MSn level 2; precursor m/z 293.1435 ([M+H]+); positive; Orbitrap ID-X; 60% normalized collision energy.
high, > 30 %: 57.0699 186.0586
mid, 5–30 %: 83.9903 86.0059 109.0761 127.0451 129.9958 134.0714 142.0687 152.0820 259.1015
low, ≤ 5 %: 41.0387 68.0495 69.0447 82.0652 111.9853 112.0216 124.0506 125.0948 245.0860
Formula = C14H20N4OS
Smiles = CCc1nn(C)cc1NC(=O)c1csc(C(C)(C)C)n1
